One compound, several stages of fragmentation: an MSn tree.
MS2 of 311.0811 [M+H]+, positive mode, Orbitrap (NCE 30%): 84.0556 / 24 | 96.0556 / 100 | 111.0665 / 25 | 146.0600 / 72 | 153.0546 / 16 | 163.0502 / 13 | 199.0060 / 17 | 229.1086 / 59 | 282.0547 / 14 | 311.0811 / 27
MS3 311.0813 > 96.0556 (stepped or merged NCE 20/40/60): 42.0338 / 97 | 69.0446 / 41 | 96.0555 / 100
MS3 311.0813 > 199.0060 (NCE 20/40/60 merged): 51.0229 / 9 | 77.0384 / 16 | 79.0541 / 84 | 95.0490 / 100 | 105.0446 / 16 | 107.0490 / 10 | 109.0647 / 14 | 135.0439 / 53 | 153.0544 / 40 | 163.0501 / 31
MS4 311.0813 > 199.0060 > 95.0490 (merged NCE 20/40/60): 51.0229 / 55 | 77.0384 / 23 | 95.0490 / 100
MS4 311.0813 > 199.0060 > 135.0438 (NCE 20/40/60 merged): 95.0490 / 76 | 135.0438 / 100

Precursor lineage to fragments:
C12H15N4O4S+ -(C8H9NO4S)-> C4H6N3+
C12H15N4O4S+ -(C4H8N4)-> C8H7O4S+ -(C2O3S)-> C6H7O+
C12H15N4O4S+ -(C4H8N4)-> C8H7O4S+ -(O2S)-> C8H7O2+
formula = C12H14N4O4S
smiles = Cc1cc(S(=O)(=O)NCc2nncn2C)ccc1C(=O)O
